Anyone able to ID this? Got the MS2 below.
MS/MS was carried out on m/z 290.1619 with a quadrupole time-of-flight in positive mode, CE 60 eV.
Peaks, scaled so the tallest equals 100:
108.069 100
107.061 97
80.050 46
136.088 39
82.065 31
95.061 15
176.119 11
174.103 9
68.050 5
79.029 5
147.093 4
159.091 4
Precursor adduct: [M+H]+. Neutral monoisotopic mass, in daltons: 289.1539. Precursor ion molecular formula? C14H20N5O2+. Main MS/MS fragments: 136.088 C7H10N3+, 108.069 C6H8N2+, 107.061 C6H7N2+, 82.065 C5H8N+, 80.050 C5H6N+. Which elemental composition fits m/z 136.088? C7H10N3+. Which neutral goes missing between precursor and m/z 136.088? C7H10N2O2. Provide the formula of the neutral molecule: C14H19N5O2. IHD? 8. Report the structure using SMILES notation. Cc1cnc(CN2CC(O)C(Oc3cnn(C)c3)C2)nc1.
